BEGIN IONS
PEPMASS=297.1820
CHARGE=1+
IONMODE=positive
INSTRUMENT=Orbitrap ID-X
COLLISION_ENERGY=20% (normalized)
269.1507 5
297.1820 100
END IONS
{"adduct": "[M+H]+", "formula": "C16H20N6", "fragments": "269.1507 C14H17N6+", "smiles": "N(CC)(CC)c1nc(Nc2ccccc2)c2cnn(C)c2n1"}
